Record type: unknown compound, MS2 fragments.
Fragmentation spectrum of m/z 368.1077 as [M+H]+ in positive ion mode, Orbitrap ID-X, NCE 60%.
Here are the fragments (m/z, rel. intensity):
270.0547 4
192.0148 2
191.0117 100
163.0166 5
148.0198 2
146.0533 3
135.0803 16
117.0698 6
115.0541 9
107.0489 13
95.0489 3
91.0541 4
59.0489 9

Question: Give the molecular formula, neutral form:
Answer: C17H14BF4NO3
Question: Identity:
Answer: Acoziborole
Question: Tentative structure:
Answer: CC1(C)OB(O)c2cc(NC(=O)c3ccc(F)cc3C(F)(F)F)ccc21
